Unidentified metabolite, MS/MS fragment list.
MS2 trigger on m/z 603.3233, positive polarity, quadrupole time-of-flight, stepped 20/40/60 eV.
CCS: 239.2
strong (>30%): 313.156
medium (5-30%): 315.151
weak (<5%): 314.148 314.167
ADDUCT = [2M+Na]+
PRECURSOR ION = C26H52N4NaO6S2+
FORMULA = C13H26N2O3S
GROUPS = alcohol, sulfonamide
SMILES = CN(C1CCCCC1)S(=O)(=O)N1CCCC(O)CC1
